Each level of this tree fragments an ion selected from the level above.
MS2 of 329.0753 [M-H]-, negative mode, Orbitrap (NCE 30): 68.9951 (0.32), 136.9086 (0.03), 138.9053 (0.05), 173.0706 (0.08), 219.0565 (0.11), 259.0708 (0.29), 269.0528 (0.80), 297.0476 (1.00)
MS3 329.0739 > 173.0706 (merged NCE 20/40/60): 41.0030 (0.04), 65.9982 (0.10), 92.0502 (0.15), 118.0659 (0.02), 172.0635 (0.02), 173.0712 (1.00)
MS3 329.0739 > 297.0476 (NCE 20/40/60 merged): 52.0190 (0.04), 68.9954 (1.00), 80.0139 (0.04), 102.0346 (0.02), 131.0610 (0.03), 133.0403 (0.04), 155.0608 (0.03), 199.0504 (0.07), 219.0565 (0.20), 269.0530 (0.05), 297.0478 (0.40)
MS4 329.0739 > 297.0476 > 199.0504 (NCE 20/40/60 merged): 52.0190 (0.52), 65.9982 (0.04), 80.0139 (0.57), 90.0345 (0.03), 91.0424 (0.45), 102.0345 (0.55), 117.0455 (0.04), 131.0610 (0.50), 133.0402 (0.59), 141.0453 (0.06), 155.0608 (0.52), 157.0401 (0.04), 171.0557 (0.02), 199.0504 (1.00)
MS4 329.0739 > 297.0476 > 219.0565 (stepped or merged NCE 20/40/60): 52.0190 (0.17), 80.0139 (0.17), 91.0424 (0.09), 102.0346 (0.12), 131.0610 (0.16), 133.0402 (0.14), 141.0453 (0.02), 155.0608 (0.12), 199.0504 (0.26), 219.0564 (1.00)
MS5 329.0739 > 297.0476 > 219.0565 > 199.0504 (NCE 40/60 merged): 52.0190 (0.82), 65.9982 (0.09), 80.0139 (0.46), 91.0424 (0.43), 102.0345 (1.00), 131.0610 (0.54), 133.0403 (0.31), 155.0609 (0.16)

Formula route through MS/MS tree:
C14H12F3N2O4- -(CH4O)-> C13H8F3N2O3- -(C2HF3O)-> C11H7N2O2-
- Composition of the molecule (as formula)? C14H13F3N2O4
- What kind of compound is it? Azoles / Pyrazoles
- Best-matching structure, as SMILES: O=c1c(C(O)(C(=O)OC)C(F)(F)F)c(C)[nH]n1-c1ccccc1
